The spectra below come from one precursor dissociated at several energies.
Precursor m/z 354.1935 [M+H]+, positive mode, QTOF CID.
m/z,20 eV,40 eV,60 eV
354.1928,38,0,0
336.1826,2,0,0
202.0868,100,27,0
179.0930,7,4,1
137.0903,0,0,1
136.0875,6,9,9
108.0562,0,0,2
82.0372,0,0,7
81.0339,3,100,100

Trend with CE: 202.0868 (C12H12NO2+) dominant early, 81.0339 (C5H5O+) dominant late.
- What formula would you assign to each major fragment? 202.0868 C12H12NO2+; 81.0339 C5H5O+
- Candidate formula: C19H23N5O2
- 2D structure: Cc1cc(C(=O)NCCc2nnc3n2CCC3)c(C)n1Cc1ccco1
